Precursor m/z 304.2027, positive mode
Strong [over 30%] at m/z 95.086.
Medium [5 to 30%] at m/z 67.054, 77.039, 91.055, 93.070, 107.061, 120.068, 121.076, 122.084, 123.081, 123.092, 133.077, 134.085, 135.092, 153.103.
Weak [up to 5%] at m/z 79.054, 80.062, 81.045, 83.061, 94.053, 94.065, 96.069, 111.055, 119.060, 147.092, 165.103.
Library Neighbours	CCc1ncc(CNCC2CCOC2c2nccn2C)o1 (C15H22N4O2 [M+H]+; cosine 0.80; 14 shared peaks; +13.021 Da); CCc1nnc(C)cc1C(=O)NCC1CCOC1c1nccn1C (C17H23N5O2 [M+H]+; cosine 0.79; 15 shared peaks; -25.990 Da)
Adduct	[M+H]+
Formula	C17H25N3O2
Fragments	153.103 C8H13N2O+; 135.092 C8H11N2+; 133.077 C8H9N2+; 123.092 C7H11N2+; 122.084 C7H10N2+; 107.061 C6H7N2+; 95.086 C7H11+; 93.070 C7H9+
Groups	amide, imidazole
Smiles	CC(C(=O)NCC1CCOC1c1nccn1C)=C1CCCC1
Instrument	Bruker timsTOF Pro 2
Collision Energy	60 eV
Ccs	176.0
